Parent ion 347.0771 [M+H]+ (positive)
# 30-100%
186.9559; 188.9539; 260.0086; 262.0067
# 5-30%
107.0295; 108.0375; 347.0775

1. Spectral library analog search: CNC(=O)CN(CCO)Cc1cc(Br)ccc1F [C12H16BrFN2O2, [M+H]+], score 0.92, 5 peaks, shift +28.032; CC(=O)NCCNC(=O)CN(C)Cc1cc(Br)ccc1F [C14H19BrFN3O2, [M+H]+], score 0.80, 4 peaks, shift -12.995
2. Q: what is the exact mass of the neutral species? 346.0692
3. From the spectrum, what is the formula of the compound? C14H20BrFN2O2
4. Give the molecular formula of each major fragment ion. 260.0086 C10H12BrFNO+, 186.9559 C7H5BrF+, 108.0375 C7H5F+
5. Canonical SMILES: CC(C)NC(=O)CN(CCO)Cc1cc(Br)ccc1F
6. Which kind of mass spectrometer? Bruker timsTOF Pro 2
7. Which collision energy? stepped 20/40/60 eV
8. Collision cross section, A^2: 170.9
